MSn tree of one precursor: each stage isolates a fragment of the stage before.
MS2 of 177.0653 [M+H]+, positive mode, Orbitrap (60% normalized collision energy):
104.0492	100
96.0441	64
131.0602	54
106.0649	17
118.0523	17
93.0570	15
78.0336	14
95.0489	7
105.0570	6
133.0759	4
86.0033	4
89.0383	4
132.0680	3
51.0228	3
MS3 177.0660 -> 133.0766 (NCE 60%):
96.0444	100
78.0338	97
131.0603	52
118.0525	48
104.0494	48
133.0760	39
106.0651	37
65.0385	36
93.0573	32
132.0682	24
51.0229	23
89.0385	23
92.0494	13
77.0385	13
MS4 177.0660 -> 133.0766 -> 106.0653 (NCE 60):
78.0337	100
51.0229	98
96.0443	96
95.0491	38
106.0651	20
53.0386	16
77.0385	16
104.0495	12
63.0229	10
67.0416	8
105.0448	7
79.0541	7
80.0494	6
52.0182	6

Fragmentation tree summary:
C9H9N2O2+ -(CO2)-> C8H9N2+ -(CHN)-> C7H8N+
Which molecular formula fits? C9H8N2O2
Give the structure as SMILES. O=C(O)Cc1cnn2ccccc12
